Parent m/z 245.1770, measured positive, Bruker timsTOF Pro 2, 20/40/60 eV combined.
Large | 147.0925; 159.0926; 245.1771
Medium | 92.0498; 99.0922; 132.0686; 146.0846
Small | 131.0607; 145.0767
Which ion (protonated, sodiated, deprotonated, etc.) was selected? [M+H]+. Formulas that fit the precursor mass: C11H21FN4O (-0.9 ppm), C14H20N4 (+3.8 ppm), C13H24O4 (+9.3 ppm); 4 CHNOPSFCl formulas within 10 ppm. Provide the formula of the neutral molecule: C14H20N4. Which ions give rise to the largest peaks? 159.0926 C10H11N2+, 147.0925 C9H11N2+, 99.0922 C5H11N2+. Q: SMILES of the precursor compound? Cc1ccn2c(CN3CCNCC3)c(C)nc2c1.
